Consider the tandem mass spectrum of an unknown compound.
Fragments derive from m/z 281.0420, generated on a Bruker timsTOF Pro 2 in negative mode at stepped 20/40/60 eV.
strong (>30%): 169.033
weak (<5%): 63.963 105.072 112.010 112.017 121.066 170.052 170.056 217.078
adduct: [M-H]-
formula: C12H14N2O2S2
smiles: Cc1ccc(S(=O)(=O)Cc2snnc2C)cc1C
